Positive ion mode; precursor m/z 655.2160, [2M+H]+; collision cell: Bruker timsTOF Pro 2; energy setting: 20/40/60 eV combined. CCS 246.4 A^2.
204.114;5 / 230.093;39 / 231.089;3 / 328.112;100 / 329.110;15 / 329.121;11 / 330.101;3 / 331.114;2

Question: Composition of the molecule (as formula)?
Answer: C17H17N3O2S
Question: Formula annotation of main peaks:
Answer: 230.093 C12H12N3O2+, 204.114 C11H14N3O+
Question: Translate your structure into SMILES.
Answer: C(=O)(Cc1cccs1)Nc1cc(-c2cccc(OC)c2)nn1C
